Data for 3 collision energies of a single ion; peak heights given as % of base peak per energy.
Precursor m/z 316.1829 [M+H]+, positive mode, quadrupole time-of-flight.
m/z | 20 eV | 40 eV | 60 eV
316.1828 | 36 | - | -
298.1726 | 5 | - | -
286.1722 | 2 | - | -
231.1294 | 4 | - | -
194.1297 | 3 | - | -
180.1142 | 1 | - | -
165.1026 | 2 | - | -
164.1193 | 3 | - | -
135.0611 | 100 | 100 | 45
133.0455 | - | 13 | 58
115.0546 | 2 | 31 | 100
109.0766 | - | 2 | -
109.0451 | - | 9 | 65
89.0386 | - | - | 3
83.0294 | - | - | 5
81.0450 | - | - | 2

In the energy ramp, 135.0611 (C9H8F+) starts as the base peak and 115.0546 (C9H7+) ends as it.
Fragment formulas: 135.0611 C9H8F+; 133.0455 C9H6F+; 115.0546 C9H7+; 109.0451 C7H6F+. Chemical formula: C18H22FN3O. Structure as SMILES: CCn1ccnc1C1OCCC1NCC=Cc1ccc(F)cc1.
